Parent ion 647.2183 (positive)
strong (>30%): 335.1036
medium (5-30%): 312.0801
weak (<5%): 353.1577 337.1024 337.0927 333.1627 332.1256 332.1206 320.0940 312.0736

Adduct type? [2M+Na]+. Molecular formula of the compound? C14H20N2O4S. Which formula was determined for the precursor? C28H40N4NaO8S2+. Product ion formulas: 335.1036 C14H20N2NaO4S+. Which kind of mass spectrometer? Bruker timsTOF Pro 2. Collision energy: 20 eV. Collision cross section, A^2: 245.3.
